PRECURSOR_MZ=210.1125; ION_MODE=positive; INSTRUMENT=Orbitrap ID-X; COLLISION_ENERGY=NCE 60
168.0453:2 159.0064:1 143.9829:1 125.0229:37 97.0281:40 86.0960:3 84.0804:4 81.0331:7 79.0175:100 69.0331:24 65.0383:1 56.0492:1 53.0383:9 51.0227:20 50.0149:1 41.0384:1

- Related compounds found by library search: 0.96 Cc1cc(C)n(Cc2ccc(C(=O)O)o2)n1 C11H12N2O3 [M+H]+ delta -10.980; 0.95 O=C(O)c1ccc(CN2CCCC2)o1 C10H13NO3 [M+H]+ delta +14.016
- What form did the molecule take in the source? [M+H]+
- Possible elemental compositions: C11H15NO3 (+0.1 ppm), C9H17F2NS (+1.2 ppm), C6H16ClN5O (+4.2 ppm)
- Formula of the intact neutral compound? C11H15NO3
- Fragment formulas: 125.0229 C6H5O3+, 97.0281 C5H5O2+, 79.0175 C5H3O+
- Which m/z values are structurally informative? 84.0804 = tetrahydropyridinium (piperidine type)
- Write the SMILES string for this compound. O=C(O)c1ccc(CN2CCCCC2)o1
